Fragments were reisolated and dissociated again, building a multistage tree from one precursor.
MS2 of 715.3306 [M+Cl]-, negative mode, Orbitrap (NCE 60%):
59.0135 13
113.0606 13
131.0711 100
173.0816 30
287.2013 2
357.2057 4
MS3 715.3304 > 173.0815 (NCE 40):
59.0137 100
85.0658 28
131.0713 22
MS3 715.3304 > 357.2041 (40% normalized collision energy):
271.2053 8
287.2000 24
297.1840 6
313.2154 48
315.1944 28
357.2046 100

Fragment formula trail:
C32H56ClO15- -(C24H43ClO11)-> C8H13O4-
{"formula": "C32H56O15", "class": "Peptidomimetics / Depsipeptides", "smiles": "CCC(C)C(OC(C)=O)C(=O)OC(C(=O)OC(C(=O)OC(C(=O)OCC(O)C(O)C(O)C(O)CO)C(C)CC)C(C)CC)C(C)CC"}
